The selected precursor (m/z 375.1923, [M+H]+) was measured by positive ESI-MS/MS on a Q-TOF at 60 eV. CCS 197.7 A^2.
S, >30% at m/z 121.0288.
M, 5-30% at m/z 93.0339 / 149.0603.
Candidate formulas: C20H26N2O5 (+2.3 ppm), C17H27F5O3 (-8.1 ppm), C17H28ClFN4O2 (-9.2 ppm); 73 CHNOPSFCl formulas within 10 ppm. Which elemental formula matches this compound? C20H26N2O5. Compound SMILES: CCOc1ccc(C(=O)N2CCC(NC(=O)C3(C(=O)O)CCC3)CC2)cc1.
